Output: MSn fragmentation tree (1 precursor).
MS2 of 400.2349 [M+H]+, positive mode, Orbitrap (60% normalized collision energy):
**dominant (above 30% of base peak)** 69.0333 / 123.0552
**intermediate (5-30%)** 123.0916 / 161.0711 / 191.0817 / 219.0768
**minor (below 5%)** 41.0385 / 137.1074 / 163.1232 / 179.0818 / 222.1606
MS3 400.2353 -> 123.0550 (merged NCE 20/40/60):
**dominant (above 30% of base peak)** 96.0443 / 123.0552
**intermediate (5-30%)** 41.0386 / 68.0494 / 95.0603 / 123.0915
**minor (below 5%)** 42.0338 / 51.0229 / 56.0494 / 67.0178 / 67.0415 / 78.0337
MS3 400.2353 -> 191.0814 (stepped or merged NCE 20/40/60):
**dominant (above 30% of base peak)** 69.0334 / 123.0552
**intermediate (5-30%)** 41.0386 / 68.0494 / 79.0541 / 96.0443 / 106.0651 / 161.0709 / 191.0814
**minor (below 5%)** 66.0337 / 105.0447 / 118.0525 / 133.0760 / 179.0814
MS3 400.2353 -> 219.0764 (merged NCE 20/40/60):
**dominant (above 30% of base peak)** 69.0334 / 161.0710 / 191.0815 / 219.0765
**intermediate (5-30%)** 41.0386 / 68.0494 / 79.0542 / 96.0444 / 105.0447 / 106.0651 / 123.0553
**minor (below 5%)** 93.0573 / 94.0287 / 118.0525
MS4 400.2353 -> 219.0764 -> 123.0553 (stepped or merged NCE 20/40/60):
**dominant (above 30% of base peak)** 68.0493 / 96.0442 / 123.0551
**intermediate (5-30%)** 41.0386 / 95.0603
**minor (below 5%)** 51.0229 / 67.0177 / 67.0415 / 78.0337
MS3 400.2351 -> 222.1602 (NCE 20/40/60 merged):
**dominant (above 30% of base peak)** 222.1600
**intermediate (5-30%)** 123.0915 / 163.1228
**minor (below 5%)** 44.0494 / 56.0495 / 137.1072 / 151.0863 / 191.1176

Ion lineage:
C21H30N5O3+ -(C15H23N3O2)-> C6H7N2O+
C21H30N5O3+ -(C11H19N3O)-> C10H11N2O2+
C21H30N5O3+ -(C10H19N3)-> C11H11N2O3+ -(C5H4O2)-> C6H7N2O+
C21H30N5O3+ -(C9H10N2O2)-> C12H20N3O+
1. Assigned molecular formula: C21H29N5O3
2. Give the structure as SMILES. C(=O)(Nc1ccc(OCC(=O)N(C)CCCc2c(C)nn(C)c2C)nc1)C1CC1
3. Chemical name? N-[6-({METHYL[3-(1,3,5-TRIMETHYL-1H-PYRAZOL-4-YL)PROPYL]CARBAMOYL}METHOXY)PYRIDIN-3-YL]CYCLOPROPANECARBOXAMIDE
